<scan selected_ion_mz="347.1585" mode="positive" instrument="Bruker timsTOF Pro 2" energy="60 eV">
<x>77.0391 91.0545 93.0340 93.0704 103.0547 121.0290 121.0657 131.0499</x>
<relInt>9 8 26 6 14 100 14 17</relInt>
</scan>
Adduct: [M+H]+
Diagnostic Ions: 77.0391 = phenyl
Formula: C16H21F3N2O3
Smiles: CCOc1ccccc1C(=O)N1CCN(CC(O)C(F)(F)F)CC1
